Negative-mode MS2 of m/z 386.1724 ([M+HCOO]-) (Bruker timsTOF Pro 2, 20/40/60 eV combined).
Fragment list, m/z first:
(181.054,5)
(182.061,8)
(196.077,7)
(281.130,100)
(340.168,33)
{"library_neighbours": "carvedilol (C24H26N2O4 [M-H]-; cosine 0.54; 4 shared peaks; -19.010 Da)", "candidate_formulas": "C19H23N3O3 (+0.7 ppm), C14H26F3N3OS (-2.0 ppm), C13H24N7O2P (+3.8 ppm), C13H25F2N3O5 (-6.0 ppm), C15H19N9O (+8.6 ppm); 43 CHNOPSFCl formulas within 10 ppm", "formula": "C19H23N3O3", "fragments": "340.168 C19H22N3O3-, 281.130 C17H17N2O2-, 196.077 C13H10NO-, 182.061 C12H8NO-, 181.054 C12H7NO-", "smiles": "NC(=O)CC1(O)CCCN(C(=O)CCc2ccc3ccccc3n2)C1"}
